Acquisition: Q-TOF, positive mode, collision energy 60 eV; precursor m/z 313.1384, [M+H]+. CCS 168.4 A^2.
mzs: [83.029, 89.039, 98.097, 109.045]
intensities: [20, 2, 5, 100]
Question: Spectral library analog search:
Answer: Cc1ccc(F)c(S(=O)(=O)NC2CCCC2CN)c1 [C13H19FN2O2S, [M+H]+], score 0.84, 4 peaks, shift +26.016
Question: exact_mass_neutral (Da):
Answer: 312.1308
Question: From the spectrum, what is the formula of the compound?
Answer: C15H21FN2O2S
Question: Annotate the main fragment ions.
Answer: 109.045 C7H6F+, 98.097 C6H12N+
Question: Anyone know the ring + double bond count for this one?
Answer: 6
Question: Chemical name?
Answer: 1-(cyclopropylmethyl)-4-[(2-fluorophenyl)methanesulfonyl]piperazine
Question: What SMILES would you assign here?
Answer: O=S(=O)(Cc1ccccc1F)N1CCN(CC2CC2)CC1
